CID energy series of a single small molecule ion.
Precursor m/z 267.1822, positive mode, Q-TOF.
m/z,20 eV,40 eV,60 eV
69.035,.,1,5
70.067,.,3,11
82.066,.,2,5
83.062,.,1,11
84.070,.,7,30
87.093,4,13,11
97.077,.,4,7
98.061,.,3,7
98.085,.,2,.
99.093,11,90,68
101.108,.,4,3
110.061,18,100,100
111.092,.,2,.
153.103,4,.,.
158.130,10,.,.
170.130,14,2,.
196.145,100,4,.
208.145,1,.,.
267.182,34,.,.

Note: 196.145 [C10H18N3O+] is the top peak at low CE, replaced by 110.061 [C6H8NO+] once the energy is high.
- The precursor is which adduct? [M+H]+
- Dominant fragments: 196.145 C10H18N3O+, 170.130 C8H16N3O+, 158.130 C7H16N3O+, 110.061 C6H8NO+, 99.093 C5H11N2+, 87.093 C4H11N2+, 84.070 C4H8N2+, 83.062 C4H7N2+
- Chemical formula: C13H22N4O2
- What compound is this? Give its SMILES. CNCC(=O)N1CCN(Cc2nc(C)c(C)o2)CC1
